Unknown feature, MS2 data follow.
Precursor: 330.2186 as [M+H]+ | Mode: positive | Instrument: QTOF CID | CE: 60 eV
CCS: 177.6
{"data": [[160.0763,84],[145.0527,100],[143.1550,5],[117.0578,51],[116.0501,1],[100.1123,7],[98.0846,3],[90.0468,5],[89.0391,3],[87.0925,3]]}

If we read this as [M+H]+, the neutral should be 330.2186 - 1.0073 = 329.2113 Da.
Filtering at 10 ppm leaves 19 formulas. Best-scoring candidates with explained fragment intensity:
C12H27N9S +0.9 ppm, 28%
C19H27N3O2 +3.0 ppm, 99%
C9H25F2N9O2 +4.2 ppm, 40%
C12H24FN9O +7.7 ppm, 67%
Formula C19H27N3O2 matches the most product ion signal (+3.0 ppm, 8 rings plus double bonds).
MS2 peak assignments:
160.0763 C10H10NO+, loss of C9H18N2O
145.0527 C9H7NO+, loss of C10H21N2O
143.1550 C8H19N2+, loss of C11H9NO2
117.0578 C8H7N+, loss of C11H21N2O2
100.1123 C6H14N+, loss of C13H14N2O2
Here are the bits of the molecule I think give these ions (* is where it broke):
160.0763 *Cc1c[nH]c2ccc(OC)cc12
145.0527 *c1c[nH]c2ccc(OC)cc12
143.1550 *N1CCN(C)CC1C(C)C
117.0578 *c1ccc2[nH]cc(*)c2c1
The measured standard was 2-(5-methoxy-1H-indol-3-yl)-1-[4-methyl-2-(propan-2-yl)piperazin-1-yl]ethan-1-one (C19H27N3O2), SMILES COc1ccc2[nH]cc(CC(=O)N3CCN(C)CC3C(C)C)c2c1.
